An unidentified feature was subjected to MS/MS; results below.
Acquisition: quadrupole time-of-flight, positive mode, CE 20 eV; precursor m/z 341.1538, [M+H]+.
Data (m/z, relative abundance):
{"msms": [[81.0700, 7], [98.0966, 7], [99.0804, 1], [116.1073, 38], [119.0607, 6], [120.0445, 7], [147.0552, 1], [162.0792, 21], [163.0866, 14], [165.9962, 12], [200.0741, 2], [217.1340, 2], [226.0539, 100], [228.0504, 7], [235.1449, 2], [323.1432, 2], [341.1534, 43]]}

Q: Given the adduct [M+H]+, what is the neutral mass? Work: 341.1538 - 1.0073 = 340.1465 Da.
A 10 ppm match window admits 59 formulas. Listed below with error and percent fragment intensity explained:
C14H18F2N6O2 +1.7 ppm, 91%
C16H24N2O4S +2.5 ppm, 90%
C14H26F2N2OS2 +3.1 ppm, 68%
C11H25ClN6O2S +5.0 ppm, 69%
C17H17FN6O +5.1 ppm, 90%
Product-ion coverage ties C16H24N2O4S with C14H18F2N6O2; formula assigned as C16H24N2O4S (+2.5 ppm, RDBE 6).
Fragment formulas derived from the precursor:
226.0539 C10H12NO3S+, loss of C6H13NO
165.9962 C7H4NO2S+, loss of C9H21NO2
163.0866 C9H11N2O+, loss of C7H14O3S
162.0792 C9H10N2O+, loss of C7H15O3S
120.0445 C7H6NO+, loss of C9H19NO3S
116.1073 C6H14NO+, loss of C10H11NO3S
98.0966 C6H12N+, loss of C10H13NO4S
Everything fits CCCS(=O)(=O)Nc1ccccc1C(=O)NC1CC(O)C1(C)C, a C16H24N2O4S molecule.
Stereoisomers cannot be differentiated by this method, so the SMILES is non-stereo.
